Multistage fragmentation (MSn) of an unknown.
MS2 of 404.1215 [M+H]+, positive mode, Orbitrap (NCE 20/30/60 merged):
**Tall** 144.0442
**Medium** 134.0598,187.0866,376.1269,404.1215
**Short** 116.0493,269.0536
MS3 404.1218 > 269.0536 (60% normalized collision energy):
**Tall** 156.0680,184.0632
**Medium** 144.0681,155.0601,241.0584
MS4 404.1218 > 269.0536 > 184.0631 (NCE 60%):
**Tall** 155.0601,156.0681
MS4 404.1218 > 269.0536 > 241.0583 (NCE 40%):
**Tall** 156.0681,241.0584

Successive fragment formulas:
C20H17F3N3O3+ -(C8H9NO)-> C12H8F3N2O2+ -(CF3O)-> C11H8N2O+
C20H17F3N3O3+ -(C8H9NO)-> C12H8F3N2O2+ -(CO)-> C11H8F3N2O+
Formula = C20H16F3N3O3
Smiles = O=C1NCCN(C(=O)c2ccc3cc[nH]c3c2)C1c1ccc(OC(F)(F)F)cc1
